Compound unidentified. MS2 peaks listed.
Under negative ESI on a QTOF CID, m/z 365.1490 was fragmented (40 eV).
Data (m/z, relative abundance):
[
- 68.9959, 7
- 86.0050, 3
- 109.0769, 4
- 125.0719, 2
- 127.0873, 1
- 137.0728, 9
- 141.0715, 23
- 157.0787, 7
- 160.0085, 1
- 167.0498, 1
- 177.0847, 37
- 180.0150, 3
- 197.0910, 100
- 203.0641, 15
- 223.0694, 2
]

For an [M-H]- ion, the uncharged species has mass 365.1490 + 1.0073 = 366.1563 Da.
Mass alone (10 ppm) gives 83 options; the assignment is C19H21F3N2O2, error +2.1 ppm, RDBE 9.
Annotated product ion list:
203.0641 C8H9F2N2O2-, loss of C11H11F
197.0910 C7H12F3N2O-, loss of C12H8O
177.0847 C7H11F2N2O-, loss of C12H9FO
141.0715 C11H9-, loss of C8H11F3N2O2
68.9959 CF3-, loss of C18H20N2O2
Fragment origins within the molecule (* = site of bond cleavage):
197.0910 *NC(C(=O)NCC(F)(F)F)C(C)C
141.0715 *Cc1cccc2ccccc12
68.9959 *C(F)(F)F
Formula C19H21F3N2O2 - structure c1cc(CC(=O)NC(C(=O)NCC(F)(F)F)C(C)C)c2ccccc2c1.
Closely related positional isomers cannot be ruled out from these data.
